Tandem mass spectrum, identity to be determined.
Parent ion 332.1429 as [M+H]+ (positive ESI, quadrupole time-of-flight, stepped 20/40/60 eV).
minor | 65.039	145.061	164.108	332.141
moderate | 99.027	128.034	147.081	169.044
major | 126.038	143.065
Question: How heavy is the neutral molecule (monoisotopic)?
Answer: 331.1354
Question: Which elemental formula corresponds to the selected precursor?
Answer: C17H22N3O2S+
Question: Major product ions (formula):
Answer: 169.044 C7H9N2OS+, 143.065 C6H11N2S+, 126.038 C6H8NS+
Question: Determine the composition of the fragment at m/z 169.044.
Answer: C7H9N2OS+
Question: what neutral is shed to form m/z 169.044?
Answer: C10H13NO
Question: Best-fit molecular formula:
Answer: C17H21N3O2S
Question: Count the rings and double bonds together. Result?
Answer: 9
Question: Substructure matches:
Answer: urea, benzene ring, thiazole
Question: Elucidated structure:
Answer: n1cc(CC)sc1CNC(=O)NCCc1ccc2c(c1)CCO2
